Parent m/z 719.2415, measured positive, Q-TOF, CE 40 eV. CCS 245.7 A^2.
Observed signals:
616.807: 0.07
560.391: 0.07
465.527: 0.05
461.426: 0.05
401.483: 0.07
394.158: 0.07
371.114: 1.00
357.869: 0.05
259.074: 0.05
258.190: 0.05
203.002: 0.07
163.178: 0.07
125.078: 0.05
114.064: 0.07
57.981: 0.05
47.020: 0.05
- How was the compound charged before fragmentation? [2M+Na]+
- Molecular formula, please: C16H20N4O3S
- Key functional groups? ester, methoxy, thioether, benzene ring, morpholine
- What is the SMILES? COC(=O)c1ccccc1CSc1nnc(N2CCOCC2)n1C
